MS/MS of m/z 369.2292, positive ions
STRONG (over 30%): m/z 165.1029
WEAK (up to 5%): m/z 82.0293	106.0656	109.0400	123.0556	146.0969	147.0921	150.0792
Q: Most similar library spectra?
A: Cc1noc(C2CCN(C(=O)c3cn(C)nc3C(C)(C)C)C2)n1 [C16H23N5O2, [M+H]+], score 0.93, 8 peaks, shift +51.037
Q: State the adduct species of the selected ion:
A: [M+H]+
Q: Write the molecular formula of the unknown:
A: C21H28N4O2
Q: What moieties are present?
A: amide, lactam, benzene ring, pyrazole
Q: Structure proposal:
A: CN(C(=O)c1cn(C)nc1C(C)(C)C)C1CCCN(c2ccccc2)C1=O
Q: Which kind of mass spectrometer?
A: Bruker timsTOF Pro 2
Q: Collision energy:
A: 40 eV
Q: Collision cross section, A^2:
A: 196.0
